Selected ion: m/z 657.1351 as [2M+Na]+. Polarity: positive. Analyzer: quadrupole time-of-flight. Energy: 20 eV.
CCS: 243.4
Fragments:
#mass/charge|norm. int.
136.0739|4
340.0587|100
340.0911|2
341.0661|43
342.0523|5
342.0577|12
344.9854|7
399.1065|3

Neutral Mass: 317.0722
Formula: C16H15NO4S
Rdbe: 10
Groups: carboxylic acid, aniline nitrogen, sulfonamide, benzene ring
Smiles: C(=C)CN(c1ccccc1)S(=O)(=O)c1cccc(C(=O)O)c1
